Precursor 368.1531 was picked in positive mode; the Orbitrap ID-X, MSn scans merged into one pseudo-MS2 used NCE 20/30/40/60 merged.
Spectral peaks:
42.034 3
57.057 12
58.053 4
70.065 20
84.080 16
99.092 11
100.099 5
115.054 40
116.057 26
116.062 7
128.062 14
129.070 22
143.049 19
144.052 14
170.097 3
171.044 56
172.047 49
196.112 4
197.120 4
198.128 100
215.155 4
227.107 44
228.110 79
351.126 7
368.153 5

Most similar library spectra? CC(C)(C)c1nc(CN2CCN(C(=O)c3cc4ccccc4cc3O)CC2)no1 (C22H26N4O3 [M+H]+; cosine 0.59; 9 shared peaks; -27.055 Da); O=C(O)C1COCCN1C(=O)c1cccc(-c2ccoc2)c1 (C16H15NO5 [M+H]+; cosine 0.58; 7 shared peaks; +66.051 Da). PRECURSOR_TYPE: [M+H]+. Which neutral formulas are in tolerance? C18H23ClFN3O2 (-1.3 ppm), C21H22ClN3O (+1.9 ppm), C11H22F5N5OS (-1.9 ppm), C13H23ClF5N3O (+2.3 ppm); 35 CHNOPSFCl formulas within 5 ppm. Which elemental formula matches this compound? C21H22ClN3O. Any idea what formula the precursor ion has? C21H23ClN3O+. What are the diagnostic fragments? 84.080 = tetrahydropyridinium (piperidine type). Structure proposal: N#Cc1ccc(OC2c3ccccc3CC2N2CCCC(N)C2)c(Cl)c1.
